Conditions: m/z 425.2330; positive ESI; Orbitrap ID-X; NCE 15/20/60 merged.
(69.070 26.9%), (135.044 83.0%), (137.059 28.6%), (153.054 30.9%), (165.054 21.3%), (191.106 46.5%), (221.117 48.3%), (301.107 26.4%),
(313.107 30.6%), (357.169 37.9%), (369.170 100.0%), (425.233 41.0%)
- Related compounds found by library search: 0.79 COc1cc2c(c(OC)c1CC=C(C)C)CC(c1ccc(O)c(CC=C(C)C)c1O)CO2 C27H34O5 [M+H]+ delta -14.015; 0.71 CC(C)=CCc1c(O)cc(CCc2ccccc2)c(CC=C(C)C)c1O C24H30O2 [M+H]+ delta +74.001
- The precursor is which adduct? [M+H]+
- Candidate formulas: C18H34ClFN4O4 (+1.1 ppm), C26H32O5 (+1.8 ppm), C21H33ClF4N2 (-2.6 ppm); 44 CHNOPSFCl formulas within 5 ppm
- Predicted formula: C26H32O5
- Peak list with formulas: 369.170 C22H25O5+; 357.169 C21H25O5+; 313.107 C18H17O5+; 221.117 C13H17O3+; 191.106 C12H15O2+; 153.054 C8H9O3+; 137.059 C8H9O2+; 135.044 C8H7O2+
- What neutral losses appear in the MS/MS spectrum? C4H8 (butene) to 369.170; C5H8 (isoprene (C5H8)) to 357.169
- Which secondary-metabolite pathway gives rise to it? Shikimates and Phenylpropanoids / Isoflavonoids / Isoflavanones
- Identify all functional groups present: phenol; methoxy; benzene ring; prenyl
- Best-matching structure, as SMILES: COc1c(CC=C(C)C)c(O)cc2c1CC(c1ccc(O)c(CC=C(C)C)c1O)CO2
- Compound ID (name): Licoricidin
